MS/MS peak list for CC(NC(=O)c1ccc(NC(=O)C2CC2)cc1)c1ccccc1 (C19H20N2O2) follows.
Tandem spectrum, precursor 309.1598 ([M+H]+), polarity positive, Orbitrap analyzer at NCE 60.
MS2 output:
strong (>30%): 105.0695 120.0439
medium (5-30%): 69.0331 79.0539 94.0647 103.0538
weak (<5%): 92.0491 95.0487
